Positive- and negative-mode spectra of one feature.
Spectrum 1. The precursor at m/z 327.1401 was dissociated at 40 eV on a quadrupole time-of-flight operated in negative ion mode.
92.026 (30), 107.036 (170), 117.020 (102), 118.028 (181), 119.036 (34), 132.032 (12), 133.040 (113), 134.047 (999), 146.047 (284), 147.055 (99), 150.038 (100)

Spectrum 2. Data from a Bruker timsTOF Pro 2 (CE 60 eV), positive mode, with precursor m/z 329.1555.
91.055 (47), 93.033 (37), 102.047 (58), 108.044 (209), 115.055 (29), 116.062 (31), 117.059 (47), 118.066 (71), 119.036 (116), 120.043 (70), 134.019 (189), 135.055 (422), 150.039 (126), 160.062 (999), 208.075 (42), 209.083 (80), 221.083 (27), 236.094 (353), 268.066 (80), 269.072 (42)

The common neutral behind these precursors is 328.1474 from 327.1401 as [M-H]-, 328.1482 from 329.1555 as [M+H]+.
1. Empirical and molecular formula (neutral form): C16H20N6S
2. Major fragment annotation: from the [M+H]+ precursor, 236.094 C13H10N5+, 160.062 C7H6N5+, 135.055 C5H5N5+, 134.019 C8H6S+, 119.036 C5H3N4+
3. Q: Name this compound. N-[2-(dimethylamino)-2-[4-(methylsulfanyl)phenyl]ethyl]-7H-purin-6-amine
4. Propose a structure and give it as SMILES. c1cc(C(CNc2ncnc3nc[nH]c23)N(C)C)ccc1SC
